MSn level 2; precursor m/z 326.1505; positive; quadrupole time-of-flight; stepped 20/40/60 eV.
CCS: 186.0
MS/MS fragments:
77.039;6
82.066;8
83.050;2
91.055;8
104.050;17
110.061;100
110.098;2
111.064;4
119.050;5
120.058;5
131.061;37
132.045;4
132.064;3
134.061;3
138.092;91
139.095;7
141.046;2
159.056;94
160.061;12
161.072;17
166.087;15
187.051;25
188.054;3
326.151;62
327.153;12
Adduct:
[M+H]+
Assigned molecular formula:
C18H19N3O3
Structure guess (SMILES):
CCc1noc(CC)c1Cc1nc(-c2ccc3c(c2)CCO3)no1
State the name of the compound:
5-[(3,5-diethyl-1,2-oxazol-4-yl)methyl]-3-(2,3-dihydro-1-benzofuran-5-yl)-1,2,4-oxadiazole
